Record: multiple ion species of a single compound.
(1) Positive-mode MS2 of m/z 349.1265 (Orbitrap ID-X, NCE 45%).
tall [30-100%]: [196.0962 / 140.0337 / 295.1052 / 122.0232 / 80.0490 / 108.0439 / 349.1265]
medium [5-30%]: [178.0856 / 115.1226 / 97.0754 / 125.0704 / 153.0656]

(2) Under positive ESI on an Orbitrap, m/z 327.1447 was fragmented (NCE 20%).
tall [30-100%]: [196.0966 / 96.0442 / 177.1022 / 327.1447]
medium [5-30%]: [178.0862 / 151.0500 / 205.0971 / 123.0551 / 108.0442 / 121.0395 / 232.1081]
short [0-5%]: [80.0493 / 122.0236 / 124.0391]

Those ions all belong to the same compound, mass 326.1373 from 349.1265 as [M+Na]+; 326.1374 from 327.1447 as [M+H]+.
Q: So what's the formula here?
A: C17H18N4O3
Q: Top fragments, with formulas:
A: from the [M+Na]+ precursor, 108.0439 C6H6NO+, 80.0490 C5H6N+
Q: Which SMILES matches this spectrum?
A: CC(C)Cn1cccc(-c2nc(Cn3ccccc3=O)no2)c1=O
